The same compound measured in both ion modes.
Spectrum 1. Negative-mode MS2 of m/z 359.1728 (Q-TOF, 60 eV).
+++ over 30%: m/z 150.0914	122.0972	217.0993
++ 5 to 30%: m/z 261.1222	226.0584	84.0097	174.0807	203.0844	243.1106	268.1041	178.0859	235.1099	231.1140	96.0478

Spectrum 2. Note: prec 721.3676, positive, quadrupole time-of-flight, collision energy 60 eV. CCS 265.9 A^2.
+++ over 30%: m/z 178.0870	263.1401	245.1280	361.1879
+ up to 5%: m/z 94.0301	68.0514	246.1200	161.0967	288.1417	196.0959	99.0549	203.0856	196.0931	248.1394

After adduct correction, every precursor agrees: 360.1801 from 359.1728 as [M-H]-, 360.1802 from 721.3676 as [2M+H]+.
Composition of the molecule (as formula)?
C18H24N4O4
Annotate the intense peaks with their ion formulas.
from the [2M+H]+ precursor, 263.1401 C14H19N2O3+; 245.1280 C14H17N2O2+; 178.0870 C10H12NO2+; 94.0301 C5H4NO+
Proposed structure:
CCc1nnc(C2CC(O)CN2C(=O)c2cc(O)nc(CC(C)C)c2)o1
Compound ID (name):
4-[(2R,4R)-2-(5-ethyl-1,3,4-oxadiazol-2-yl)-4-hydroxypyrrolidine-1-carbonyl]-6-(2-methylpropyl)pyridin-2-ol
